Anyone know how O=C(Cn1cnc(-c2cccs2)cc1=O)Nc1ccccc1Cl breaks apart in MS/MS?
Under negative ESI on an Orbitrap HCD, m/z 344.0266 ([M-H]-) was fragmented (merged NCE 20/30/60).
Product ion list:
mass = [41.9980, 177.0118, 191.0280, 209.0385, 344.0282];
intensity = [0.25, 0.16, 1.00, 0.05, 0.35];
annotation = ["CNO-", "", "C9H7N2OS-", "", "C16H11ClN3O2S-"]
